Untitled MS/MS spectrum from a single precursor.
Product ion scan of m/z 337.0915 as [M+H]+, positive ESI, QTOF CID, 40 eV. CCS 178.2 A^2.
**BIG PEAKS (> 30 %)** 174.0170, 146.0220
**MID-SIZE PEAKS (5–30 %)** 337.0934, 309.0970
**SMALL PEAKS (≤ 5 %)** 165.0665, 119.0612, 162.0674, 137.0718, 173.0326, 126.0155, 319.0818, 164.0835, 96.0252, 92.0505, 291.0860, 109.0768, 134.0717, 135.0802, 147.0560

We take [M+H]+, so the intact neutral weighs 337.0915 - 1.0073 = 336.0842 Da.
Accurate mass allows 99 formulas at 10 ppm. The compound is C15H11F3N4O2 (+2.4 ppm, 11 rings plus double bonds).
Reading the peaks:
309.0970 C14H12F3N4O+, loss of carbon monoxide (CO)
174.0170 C7H3F3NO+, loss of C8H9N3O
173.0326 C7H4F3N2+, loss of C8H8N2O2
146.0220 C6H3F3N+, loss of C9H9N3O2
Which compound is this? N-[3-(furan-2-yl)-1-methyl-1H-pyrazol-5-yl]-6-(trifluoromethyl)pyridine-3-carboxamide, C15H11F3N4O2, SMILES Cn1nc(-c2ccco2)cc1NC(=O)c1ccc(C(F)(F)F)nc1.
